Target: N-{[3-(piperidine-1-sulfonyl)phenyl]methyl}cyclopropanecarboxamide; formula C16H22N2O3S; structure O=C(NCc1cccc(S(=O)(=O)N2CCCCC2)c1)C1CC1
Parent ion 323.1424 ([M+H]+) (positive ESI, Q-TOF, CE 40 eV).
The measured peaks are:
79.054:31 84.081:999 91.055:656 106.066:442 107.049:57 127.055:27 128.062:37 129.070:84 131.087:26 134.061:23 146.061:23 152.017:26 155.017:128 156.082:31 173.120:66 174.092:41 174.128:38 189.115:45 190.123:165 238.090:163
